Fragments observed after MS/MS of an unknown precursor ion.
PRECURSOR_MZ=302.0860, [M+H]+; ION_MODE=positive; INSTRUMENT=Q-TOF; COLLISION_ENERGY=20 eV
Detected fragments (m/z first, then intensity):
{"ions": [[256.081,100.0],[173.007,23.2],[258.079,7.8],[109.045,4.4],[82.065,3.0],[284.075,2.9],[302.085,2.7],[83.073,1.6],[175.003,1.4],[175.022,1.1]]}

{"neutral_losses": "CH2O2 (formic acid (or H2O + CO)) to 256.081", "formula": "C13H16FNO4S", "smiles": "Cc1cc(S(=O)(=O)N2CCC(C)(C(=O)O)C2)ccc1F"}
